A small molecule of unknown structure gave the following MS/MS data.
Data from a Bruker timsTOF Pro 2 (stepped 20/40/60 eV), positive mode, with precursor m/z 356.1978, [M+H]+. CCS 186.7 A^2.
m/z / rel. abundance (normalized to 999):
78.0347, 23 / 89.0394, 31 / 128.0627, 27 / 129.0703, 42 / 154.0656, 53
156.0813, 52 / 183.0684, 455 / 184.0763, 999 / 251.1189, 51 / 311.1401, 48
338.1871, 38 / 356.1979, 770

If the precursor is [M+H]+, then M = 356.1978 - 1.0073 = 355.1905 Da.
Tolerance 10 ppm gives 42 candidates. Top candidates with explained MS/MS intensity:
C11H27FN7O3P +2.3 ppm, 70%
C20H25N3O3 +2.6 ppm, 97%
C10H23F2N9O3 +3.7 ppm, 68%
C25H25NO -8.7 ppm, 90%
The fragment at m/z 251.1189 argues against C25H25NO, since only C20H25N3O3 gives a fit, namely C16H15N2O+.
The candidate C20H25N3O3 wins on explained fragment intensity; error +2.6 ppm, RDBE 10.
Fragment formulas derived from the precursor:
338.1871 C20H24N3O2+, loss of water (H2O)
311.1401 C18H19N2O3+, loss of dimethylamine or ethylamine (C2H7N)
251.1189 C16H15N2O+, loss of C4H11NO2
184.0763 C12H10NO+, loss of C8H16N2O2
183.0684 C12H9NO+, loss of C8H17N2O2
156.0813 C11H10N+, loss of C9H16N2O3
154.0656 C11H8N+, loss of C9H18N2O3
89.0394 C7H5+, loss of C13H21N3O3
Interpreted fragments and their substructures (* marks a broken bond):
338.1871 *C1CN(Cc2cccc(Oc3ccccn3)c2)CC1CC(=O)N(C)C
311.1401 *C(=O)CC1CN(Cc2cccc(Oc3ccccn3)c2)CC1O
251.1189 *C1CN(Cc2cccc(Oc3ccccn3)c2)CC1*
184.0763 *Cc1cccc(Oc2ccccn2)c1
Match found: C20H25N3O3 / CN(C)C(=O)CC1CN(Cc2cccc(Oc3ccccn3)c2)CC1O
